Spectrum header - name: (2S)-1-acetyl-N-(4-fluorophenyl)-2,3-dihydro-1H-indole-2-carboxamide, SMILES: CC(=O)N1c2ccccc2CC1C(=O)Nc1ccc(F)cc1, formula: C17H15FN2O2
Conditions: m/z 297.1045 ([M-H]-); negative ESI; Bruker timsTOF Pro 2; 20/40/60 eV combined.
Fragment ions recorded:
strong (>30%): 110.041 [C6H5FN-] 255.094 [C15H12FN2O-]
medium (5-30%): 116.051 [C8H6N-] 297.105 [C17H14FN2O2-]
weak (<5%): 90.035 [C6H4N-] 144.045 [C9H6NO-] 186.056 [C11H8NO2-]
